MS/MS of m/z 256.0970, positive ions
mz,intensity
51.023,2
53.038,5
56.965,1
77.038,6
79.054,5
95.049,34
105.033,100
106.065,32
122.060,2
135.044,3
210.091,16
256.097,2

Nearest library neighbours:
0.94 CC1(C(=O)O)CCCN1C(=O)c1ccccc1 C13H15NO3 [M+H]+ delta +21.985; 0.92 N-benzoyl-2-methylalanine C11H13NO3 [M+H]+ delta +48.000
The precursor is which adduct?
[M+H]+
Formulas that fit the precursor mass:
C15H13NO3 (+0.7 ppm), C13H15F2NS (+1.6 ppm), C8H13N7OS (-2.0 ppm), C9H14N5O2P (+4.8 ppm); 12 CHNOPSFCl formulas within 5 ppm
Determine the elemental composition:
C15H13NO3
Superclass/class:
Benzenoids > Benzene and substituted derivatives > Benzoic acids and derivatives
Elucidated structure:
O=C(NC(C(=O)O)c1ccccc1)c1ccccc1
Instrument:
Orbitrap ID-X
Which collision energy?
merged NCE 15/20/60
